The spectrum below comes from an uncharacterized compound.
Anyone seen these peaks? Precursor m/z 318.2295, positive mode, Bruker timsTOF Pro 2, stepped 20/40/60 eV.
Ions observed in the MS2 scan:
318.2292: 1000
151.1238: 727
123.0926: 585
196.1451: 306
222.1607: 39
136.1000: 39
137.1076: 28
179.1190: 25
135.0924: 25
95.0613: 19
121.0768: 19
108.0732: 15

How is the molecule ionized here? [M+H]+
Exercise: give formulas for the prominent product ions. 222.1607 C12H20N3O+, 196.1451 C10H18N3O+, 151.1238 C9H15N2+, 136.1000 C8H12N2+, 123.0926 C7H11N2+
Q: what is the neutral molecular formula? C17H27N5O
Structural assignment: CCc1nn(C)c(CC)c1CC(=O)NC(C)c1cnn(C)c1C
